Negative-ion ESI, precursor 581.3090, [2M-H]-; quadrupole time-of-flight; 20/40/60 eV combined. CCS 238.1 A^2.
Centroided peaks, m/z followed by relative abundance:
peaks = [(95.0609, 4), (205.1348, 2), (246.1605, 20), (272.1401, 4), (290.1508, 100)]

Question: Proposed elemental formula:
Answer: C15H21N3O3
Question: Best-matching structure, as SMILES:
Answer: OC(=O)C1CC2CCCCC2N1C(=O)c1cn(C)nc1C
Question: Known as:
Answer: 1-(1,3-dimethyl-1H-pyrazole-4-carbonyl)-octahydro-1H-indole-2-carboxylic acid
